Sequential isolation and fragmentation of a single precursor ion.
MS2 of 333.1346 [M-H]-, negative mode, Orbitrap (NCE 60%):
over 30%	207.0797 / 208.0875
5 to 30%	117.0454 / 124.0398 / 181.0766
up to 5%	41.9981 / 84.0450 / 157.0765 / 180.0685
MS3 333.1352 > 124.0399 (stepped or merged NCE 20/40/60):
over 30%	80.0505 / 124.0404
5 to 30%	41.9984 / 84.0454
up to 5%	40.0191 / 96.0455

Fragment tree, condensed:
C19H17N4O2- -(C13H11N3)-> C6H6NO2-
1. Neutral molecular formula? C19H18N4O2
2. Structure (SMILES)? c1cc(-n2cnc3ccccc32)ccc1NC(=O)CNC(=O)C1CC1
